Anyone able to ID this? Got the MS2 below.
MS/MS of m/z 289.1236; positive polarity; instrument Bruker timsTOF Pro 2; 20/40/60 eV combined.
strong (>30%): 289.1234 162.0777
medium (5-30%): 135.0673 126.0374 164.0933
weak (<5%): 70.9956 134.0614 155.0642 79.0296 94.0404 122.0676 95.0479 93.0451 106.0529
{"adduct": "[M+H]+", "formula": "C13H16N6S", "name": "N-[(2-ethyl-1,3-thiazol-4-yl)methyl]-N,2-dimethyl-[1,2,4]triazolo[1,5-b]pyridazin-6-amine", "smiles": "CCc1nc(CN(C)c2ccc3nc(C)nn3n2)cs1"}
